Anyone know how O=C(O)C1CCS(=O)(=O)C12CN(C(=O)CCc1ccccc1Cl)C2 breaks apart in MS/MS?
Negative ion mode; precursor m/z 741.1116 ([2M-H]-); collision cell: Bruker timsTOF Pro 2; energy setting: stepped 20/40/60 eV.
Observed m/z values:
major [>30%]: 370.053. moderate [5-30%]: 326.063 / 262.101. minor [<5%]: 741.112 / 306.090 / 304.075 / 260.085 / 160.044.
